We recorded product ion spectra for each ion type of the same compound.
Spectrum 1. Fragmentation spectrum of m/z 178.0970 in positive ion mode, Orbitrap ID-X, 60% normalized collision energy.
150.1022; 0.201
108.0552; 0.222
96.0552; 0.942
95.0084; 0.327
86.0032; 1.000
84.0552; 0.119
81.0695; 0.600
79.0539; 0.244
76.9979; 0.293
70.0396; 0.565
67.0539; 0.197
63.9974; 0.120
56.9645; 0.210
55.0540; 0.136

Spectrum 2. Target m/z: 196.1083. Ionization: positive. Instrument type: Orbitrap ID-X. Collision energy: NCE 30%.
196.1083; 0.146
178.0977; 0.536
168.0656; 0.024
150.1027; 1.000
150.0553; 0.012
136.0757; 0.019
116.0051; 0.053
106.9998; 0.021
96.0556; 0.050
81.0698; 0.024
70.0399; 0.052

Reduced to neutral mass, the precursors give 195.1003 from 178.0970 as [M+H-H2O]+, 195.1010 from 196.1083 as [M+H]+.
formula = C9H13N3O2
fragments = from the [M+H]+ precursor, 178.0977 C9H12N3O+; 150.1027 C8H12N3+; 96.0556 C4H6N3+; 70.0399 C2H4N3+
smiles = O=C(O)C1CCC(c2ncn[nH]2)CC1
